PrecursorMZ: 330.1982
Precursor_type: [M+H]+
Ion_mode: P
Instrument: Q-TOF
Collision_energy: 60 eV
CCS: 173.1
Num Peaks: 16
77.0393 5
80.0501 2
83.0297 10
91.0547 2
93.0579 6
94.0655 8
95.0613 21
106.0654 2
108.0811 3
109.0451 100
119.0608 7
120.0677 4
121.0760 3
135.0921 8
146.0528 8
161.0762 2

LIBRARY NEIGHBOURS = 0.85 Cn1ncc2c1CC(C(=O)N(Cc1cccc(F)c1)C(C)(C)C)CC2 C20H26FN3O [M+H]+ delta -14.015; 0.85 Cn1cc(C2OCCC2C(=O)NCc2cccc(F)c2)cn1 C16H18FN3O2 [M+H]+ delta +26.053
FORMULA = C19H24FN3O
FRAGMENTS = 135.0921 C8H11N2+; 109.0451 C7H6F+; 94.0655 C6H8N+
DIAGNOSTIC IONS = 109.0451 = fluorobenzyl
SMILES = CC(CC(=O)N1CC(Cc2cnn(C)c2)C1)Cc1cccc(F)c1
